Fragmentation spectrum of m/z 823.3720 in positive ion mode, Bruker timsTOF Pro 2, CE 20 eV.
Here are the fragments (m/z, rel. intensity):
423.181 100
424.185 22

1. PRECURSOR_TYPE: [2M+Na]+
2. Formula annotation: C21H25FN4O3
3. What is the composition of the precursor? C42H50F2N8NaO6+
4. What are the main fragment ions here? 423.181 C21H25FN4NaO3+
